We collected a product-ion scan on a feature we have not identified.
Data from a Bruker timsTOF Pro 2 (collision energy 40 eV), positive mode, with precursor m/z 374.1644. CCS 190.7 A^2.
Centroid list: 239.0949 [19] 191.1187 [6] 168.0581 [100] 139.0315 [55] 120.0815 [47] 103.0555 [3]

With [M+H]+ as the ion type, we get M = 374.1644 - 1.0073 = 373.1571.
Mass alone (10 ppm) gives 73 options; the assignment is C20H24ClN3O2, error +3.8 ppm, RDBE 10.
The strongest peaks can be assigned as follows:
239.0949 C12H16ClN2O+, loss of C8H9NO
191.1187 C11H15N2O+, loss of C9H10ClNO
168.0581 C9H11ClN+, loss of C11H14N2O2
139.0315 C8H8Cl+, loss of C12H17N3O2
120.0815 C8H10N+, loss of C12H15ClN2O2
Fragmentation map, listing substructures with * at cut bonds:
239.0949 *CN(C)CC(=O)NCCc1ccc(Cl)cc1
191.1187 *CN(C)CC(=O)Nc1ccc(C)cc1
139.0315 *CCc1ccc(Cl)cc1
120.0815 *NCCc1ccc(*)cc1
Hit: N-[2-(4-chlorophenyl)ethyl]-2-[methyl({[(4-methylphenyl)carbamoyl]methyl})amino]acetamide, C20H24ClN3O2, Cc1ccc(NC(=O)CN(C)CC(=O)NCCc2ccc(Cl)cc2)cc1
